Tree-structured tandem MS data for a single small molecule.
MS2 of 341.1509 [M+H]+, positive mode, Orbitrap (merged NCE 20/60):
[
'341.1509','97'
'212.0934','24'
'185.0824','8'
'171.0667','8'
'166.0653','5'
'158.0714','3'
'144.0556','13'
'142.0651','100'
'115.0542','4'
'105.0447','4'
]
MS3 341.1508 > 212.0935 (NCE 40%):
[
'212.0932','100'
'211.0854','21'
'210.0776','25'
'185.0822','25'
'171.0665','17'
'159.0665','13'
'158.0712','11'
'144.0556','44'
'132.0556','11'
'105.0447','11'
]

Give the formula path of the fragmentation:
C20H17N6+ -(C9H7N)-> C11H10N5+
Question: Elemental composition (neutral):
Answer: C20H16N6
Question: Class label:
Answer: Organoheterocyclic compounds / Quinolines and derivatives
Question: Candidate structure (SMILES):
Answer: Cn1cc(-c2ccc3ncc(Cc4ccc5ncccc5c4)n3n2)cn1
Question: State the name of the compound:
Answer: NVP-BVU972
